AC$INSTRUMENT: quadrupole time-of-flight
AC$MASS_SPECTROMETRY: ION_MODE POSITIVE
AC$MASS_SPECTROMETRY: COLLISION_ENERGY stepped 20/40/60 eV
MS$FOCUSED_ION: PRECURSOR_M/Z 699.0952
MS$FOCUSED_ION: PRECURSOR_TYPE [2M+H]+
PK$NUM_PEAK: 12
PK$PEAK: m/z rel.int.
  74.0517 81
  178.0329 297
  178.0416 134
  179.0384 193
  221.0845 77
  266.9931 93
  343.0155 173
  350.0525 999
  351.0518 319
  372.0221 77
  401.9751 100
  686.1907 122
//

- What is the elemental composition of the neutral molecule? C16H15NO4S2
- Which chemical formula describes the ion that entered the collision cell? C32H31N2O8S4+
- What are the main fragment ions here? 350.0525 C16H16NO4S2+, 178.0329 C9H8NOS+
- Can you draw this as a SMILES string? Cc1oc(-c2cccs2)nc1COc1cccc(S(C)(=O)=O)c1
- Compound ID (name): 4-[(3-methanesulfonylphenoxy)methyl]-5-methyl-2-(thiophen-2-yl)-1,3-oxazole
